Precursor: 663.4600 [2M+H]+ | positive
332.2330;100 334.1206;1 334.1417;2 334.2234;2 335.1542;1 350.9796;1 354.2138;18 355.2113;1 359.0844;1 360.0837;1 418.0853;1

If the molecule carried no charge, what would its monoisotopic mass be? 331.2260
Molecular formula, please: C19H29N3O2
Parent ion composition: C38H59N6O4+
Main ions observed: 332.2330 C19H30N3O2+
MS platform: Bruker timsTOF Pro 2
Collision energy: 20 eV
CCS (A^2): 265.5
